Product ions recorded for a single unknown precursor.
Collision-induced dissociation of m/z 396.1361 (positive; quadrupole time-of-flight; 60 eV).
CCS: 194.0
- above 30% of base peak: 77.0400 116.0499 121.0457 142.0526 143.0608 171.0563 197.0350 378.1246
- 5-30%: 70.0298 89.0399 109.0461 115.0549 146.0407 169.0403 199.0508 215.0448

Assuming [M+H]+, subtracting the adduct gives 396.1361 - 1.0073 = 395.1288 Da for the neutral.
Accurate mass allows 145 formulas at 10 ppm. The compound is C21H18FN3O4 (+1.7 ppm, 14 rings plus double bonds).
Fragment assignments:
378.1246 C21H17FN3O3+, loss of water (H2O)
215.0448 C11H7N2O3+, loss of C10H12FNO
197.0350 C11H5N2O2+, loss of C10H14FNO2
146.0407 C9H5FN+, loss of C12H14N2O4
143.0608 C9H7N2+, loss of C12H12FNO4
121.0457 C8H6F+, loss of C13H13N3O4
116.0499 C8H6N+, loss of C13H13FN2O4
109.0461 C7H6F+, loss of C14H13N3O4; fluorobenzyl
70.0298 C3H4NO+, loss of C18H15FN2O3
Structure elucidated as O=C(O)c1cc(C(=O)N2CCOC(c3cccc(F)c3)C2)n(-c2ccccc2)n1; its formula is C21H18FN3O4.
